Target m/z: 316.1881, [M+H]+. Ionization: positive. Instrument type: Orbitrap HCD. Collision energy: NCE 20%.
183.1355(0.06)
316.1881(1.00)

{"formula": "C15H21N7O", "smiles": "CCNc1nc(NCC)nc(NN=Cc2ccc(OC)cc2)n1"}
